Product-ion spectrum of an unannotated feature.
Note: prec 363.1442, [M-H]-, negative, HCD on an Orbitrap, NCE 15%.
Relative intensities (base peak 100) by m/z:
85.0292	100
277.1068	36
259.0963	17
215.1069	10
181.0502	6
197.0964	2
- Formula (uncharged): C19H24O7
- Connectivity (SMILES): C=C(C)C(=O)OC1CC(C)(O)C(=O)CC(O)C(C)=CC2OC(=O)C(=C)C21
